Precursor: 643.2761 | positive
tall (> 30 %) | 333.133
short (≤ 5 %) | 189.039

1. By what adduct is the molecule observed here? [2M+Na]+
2. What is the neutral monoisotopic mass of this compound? 310.1430
3. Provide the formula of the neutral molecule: C17H18N4O2
4. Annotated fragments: 333.133 C17H18N4NaO2+
5. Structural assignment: Cc1ccc2c(c1)C(NC(=O)c1nccnc1C(N)=O)C(C)C2
6. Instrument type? Bruker timsTOF Pro 2
7. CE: 40 eV
8. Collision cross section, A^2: 246.9
